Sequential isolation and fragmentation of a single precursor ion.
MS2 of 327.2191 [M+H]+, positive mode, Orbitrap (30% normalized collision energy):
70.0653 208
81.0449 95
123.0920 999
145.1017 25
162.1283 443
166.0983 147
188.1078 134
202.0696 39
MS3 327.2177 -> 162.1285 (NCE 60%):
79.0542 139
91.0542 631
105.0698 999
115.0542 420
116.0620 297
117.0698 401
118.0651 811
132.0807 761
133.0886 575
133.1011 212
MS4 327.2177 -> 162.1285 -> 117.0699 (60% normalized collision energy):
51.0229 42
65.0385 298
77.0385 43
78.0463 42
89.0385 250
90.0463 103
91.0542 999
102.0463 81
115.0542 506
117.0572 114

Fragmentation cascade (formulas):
C19H27N4O+ -(C8H11N3O)-> C11H16N+ -(C2H7N)-> C9H9+
formula: C19H26N4O
smiles: CCc1ccc2c(c1)CCN(C(=O)NCc1ccn(C(C)C)n1)C2
